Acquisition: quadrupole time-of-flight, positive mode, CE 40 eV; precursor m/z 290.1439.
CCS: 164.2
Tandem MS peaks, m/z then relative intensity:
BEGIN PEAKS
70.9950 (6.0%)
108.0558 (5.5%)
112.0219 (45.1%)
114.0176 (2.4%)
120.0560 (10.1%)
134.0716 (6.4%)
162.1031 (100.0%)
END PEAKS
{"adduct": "[M+H]+", "candidate_formulas": "C8H18F3N5O3 (+1.6 ppm), C14H19N5S (+1.8 ppm), C11H17F2N5O2 (+5.5 ppm), C8H21F2N5O2S (-6.2 ppm), C11H23N5S2 (-9.9 ppm); 19 CHNOPSFCl formulas within 10 ppm", "formula": "C14H19N5S", "name": "[(2-methyl-1,3-thiazol-5-yl)methyl]({[1-(pyridazin-3-yl)pyrrolidin-2-yl]methyl})amine", "smiles": "Cc1ncc(CNCC2CCCN2c2cccnn2)s1"}
